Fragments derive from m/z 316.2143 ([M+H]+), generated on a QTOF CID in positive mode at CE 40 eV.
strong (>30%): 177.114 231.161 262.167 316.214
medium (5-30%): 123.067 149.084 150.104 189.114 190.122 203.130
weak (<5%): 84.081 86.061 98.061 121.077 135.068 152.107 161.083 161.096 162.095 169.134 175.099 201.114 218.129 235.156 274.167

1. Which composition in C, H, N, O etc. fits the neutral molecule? C17H25N5O
2. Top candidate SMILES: O=C1CCCN1C1CCCN(c2cc(NCC3CC3)ncn2)C1
